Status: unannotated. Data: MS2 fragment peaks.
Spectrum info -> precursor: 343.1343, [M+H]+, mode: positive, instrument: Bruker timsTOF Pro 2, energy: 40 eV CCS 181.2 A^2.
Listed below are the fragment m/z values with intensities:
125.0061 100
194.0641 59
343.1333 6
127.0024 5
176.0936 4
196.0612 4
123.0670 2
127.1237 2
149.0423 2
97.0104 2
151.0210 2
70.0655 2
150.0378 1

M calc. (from [M+H]+): 343.1343 - 1.0073 = 342.1270 Da
Accurate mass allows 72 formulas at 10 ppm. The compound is C16H18N6OS (+2.2 ppm, 11 rings plus double bonds).
With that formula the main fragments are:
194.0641 C10H12NOS+, loss of C6H7N5
176.0936 C8H10N5+, loss of C8H9NOS
125.0061 C6H5OS+, loss of C10H14N6
Fragment-to-structure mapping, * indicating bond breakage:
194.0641 *CCN(CC*)C(=O)c1ccc(C)s1
125.0061 *C(=O)c1ccc(C)s1
Confirmed: Cc1nc2cncc(N3CCN(C(=O)c4ccc(C)s4)CC3)n2n1 (C16H18N6OS).
